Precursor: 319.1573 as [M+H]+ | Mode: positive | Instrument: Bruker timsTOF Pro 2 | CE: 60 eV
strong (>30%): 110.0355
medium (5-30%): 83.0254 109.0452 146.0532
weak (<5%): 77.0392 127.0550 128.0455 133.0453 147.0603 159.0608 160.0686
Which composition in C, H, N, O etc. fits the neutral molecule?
C16H19FN4O2
Structural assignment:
Cn1cnc(C(=O)N2CCC(O)(Cc3cccc(F)c3)CC2)n1
